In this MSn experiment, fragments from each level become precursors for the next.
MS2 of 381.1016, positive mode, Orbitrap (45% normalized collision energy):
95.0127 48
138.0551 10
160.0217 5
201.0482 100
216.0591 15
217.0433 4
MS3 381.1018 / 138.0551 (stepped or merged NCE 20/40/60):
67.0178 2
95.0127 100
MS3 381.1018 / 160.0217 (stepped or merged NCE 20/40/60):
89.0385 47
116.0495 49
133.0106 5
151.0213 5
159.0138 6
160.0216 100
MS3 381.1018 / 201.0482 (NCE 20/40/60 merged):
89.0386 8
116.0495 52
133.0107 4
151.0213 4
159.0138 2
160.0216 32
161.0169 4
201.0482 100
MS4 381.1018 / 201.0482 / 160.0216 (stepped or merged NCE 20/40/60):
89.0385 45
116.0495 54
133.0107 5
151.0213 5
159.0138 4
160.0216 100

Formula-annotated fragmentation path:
C19H17N4O3S+, minus C12H9N3OS gives C7H8NO2+
C19H17N4O3S+, minus C10H11N3O3 gives C9H6NS+
Precursor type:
[M+H]+
Based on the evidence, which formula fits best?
C19H16N4O3S
Proposed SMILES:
c1coc(C(=O)NC(C)c2nc(-c3ccc(-c4csc(C)n4)cc3)no2)c1
Molecule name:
N-(1-{3-[4-(2-METHYL-1,3-THIAZOL-4-YL)PHENYL]-1,2,4-OXADIAZOL-5-YL}ETHYL)FURAN-2-CARBOXAMIDE
